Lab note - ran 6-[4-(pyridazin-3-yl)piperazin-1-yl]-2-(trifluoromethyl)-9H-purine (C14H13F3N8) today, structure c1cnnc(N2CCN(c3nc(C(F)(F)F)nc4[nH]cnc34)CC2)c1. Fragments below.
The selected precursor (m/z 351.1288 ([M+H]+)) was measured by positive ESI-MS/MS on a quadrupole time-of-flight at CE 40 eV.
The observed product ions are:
mz,intensity,formula
81.0447,2,C4H5N2+
95.0605,4,
96.0558,9,C4H6N3+
122.0716,100,C6H8N3+
145.0506,2,C7H5N4+
148.0872,18,C8H10N3+
183.0480,2,
210.0584,12,C8H6F2N5+
230.0655,56,C8H7F3N5+
256.0809,14,C10H9F3N5+
308.0866,3,C12H9F3N7+
351.1296,8,C14H14F3N8+
CCS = 177.5
